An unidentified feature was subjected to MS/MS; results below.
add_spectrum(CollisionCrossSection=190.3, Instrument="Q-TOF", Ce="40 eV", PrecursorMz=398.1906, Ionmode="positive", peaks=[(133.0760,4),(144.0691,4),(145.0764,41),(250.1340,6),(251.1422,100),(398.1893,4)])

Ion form [M+H]+; neutral M computed as 398.1906 - 1.0073 = 397.1833.
A 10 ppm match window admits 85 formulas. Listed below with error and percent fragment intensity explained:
C20H21F2N7 +1.7 ppm, 100%
C22H27N3O2S +2.3 ppm, 100%
C14H23N9O5 +2.8 ppm, 100%
Fragment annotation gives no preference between C22H27N3O2S and C20H21F2N7; C22H27N3O2S is the formula (+2.3 ppm, RDBE 11).
Fragments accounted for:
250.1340 C16H16N3+, loss of C6H12O2S
145.0764 C9H9N2+, loss of C13H19NO2S
144.0691 C9H8N2+, loss of C13H20NO2S
133.0760 C8H9N2+, loss of C14H19NO2S
Verdict: Cc1ccn2c(CNc3cccc(CS(=O)(=O)C4CCCCC4)c3)cnc2c1 (formula C22H27N3O2S).
